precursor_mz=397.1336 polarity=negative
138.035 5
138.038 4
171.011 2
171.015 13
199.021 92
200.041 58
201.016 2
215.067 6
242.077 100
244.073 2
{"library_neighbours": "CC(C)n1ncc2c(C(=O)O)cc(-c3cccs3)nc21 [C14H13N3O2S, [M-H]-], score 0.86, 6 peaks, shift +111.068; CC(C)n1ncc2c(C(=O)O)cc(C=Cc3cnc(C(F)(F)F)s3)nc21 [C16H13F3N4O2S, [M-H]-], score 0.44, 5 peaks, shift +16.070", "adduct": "[M-H]-", "formula": "C20H22N4O3S", "fragments": "242.077 C13H12N3S-", "smiles": "C=CCNC(=O)C(C)OC(=O)c1cc(-c2cccs2)nc2c1cnn2C(C)C", "instrument": "Bruker timsTOF Pro 2", "collision_energy": "60 eV", "ccs": "197.7"}
